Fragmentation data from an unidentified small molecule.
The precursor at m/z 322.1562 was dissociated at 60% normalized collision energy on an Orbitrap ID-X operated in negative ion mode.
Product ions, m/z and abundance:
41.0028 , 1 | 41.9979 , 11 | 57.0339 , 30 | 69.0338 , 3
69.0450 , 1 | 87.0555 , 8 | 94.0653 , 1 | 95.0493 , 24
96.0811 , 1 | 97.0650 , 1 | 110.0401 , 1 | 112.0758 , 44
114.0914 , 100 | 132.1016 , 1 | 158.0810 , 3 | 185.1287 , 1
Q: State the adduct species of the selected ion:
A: [M-H]-
Q: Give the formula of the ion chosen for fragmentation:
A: C16H21FN3O3-
Q: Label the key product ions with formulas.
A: 114.0914 C6H12NO-; 112.0758 C6H10NO-; 57.0339 C3H5O-
Q: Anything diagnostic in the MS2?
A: 41.9979 = cyanate
Q: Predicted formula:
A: C16H22FN3O3
Q: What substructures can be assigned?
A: urea; carbamate; benzene ring; aryl fluoride
Q: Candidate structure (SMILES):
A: CCNC(=O)NC1CCCC(OC(=O)Nc2ccc(F)cc2)C1
